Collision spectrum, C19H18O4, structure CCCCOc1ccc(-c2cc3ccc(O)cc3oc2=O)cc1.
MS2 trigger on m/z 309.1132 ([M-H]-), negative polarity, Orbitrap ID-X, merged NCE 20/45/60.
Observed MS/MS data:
309.1122	78	C19H17O4-
252.0417	100	C15H8O4-
224.0469	29	C14H8O3-
223.0391	10	C14H7O3-
196.0520	2
195.0442	2
